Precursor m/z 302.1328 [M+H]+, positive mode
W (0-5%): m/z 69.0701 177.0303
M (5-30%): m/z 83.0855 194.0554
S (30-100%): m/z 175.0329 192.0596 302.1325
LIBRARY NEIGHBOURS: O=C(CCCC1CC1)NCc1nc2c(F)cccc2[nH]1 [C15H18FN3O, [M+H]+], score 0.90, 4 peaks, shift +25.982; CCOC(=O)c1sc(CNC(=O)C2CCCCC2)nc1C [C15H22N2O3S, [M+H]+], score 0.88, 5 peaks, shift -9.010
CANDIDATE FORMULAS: C10H18F3N3O4 (+1.9 ppm), C16H19N3OS (+2.1 ppm), C13H23N3OS2 (-9.1 ppm); 34 CHNOPSFCl formulas within 10 ppm
FORMULA: C16H19N3OS
SMILES: C=C(C)CC(C)C(=O)NCc1nc(-c2ccccn2)cs1
INSTRUMENT: Bruker timsTOF Pro 2
COLLISION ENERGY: 20 eV
CCS: 172.3
